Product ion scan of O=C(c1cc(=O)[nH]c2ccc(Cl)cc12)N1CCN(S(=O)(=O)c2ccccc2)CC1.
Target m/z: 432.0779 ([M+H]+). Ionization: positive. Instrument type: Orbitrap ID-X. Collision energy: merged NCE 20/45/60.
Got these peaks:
m/z 83.0603 intensidad 27 | m/z 84.0681 intensidad 25 | m/z 85.0759 intensidad 40 | m/z 95.0491 intensidad 102 | m/z 105.0447 intensidad 22
m/z 141.0005 intensidad 20 | m/z 150.0105 intensidad 1000 | m/z 178.0055 intensidad 391 | m/z 179.0135 intensidad 20 | m/z 196.0161 intensidad 51
m/z 206.0004 intensidad 459 | m/z 432.0774 intensidad 191
